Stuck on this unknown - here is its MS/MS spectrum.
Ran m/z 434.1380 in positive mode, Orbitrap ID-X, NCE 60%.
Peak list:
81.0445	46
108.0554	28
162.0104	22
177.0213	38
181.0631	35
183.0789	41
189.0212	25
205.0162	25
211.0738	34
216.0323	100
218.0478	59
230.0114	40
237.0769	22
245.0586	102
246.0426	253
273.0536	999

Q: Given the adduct [M+H]+, what is the neutral mass? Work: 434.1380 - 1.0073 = 433.1307 Da.
Elemental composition C23H20ClN5O2 (+0.4 ppm, RDBE 16), picked from 103 formulas within 5 ppm.
Working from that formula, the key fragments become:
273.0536 C13H10ClN4O+, loss of C10H11NO
245.0586 C12H10ClN4+, loss of C11H11NO2
230.0114 C11H5ClN3O+, loss of C12H16N2O
Fragments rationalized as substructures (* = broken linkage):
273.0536 *Cn1nc(C)c2cnn(-c3cccc(Cl)c3)c2c1=O
Conclusion: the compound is Clc1cccc(-n2ncc3c(C)nn(CC(=O)N4CCCc5ccccc54)c(=O)c32)c1, formula C23H20ClN5O2.
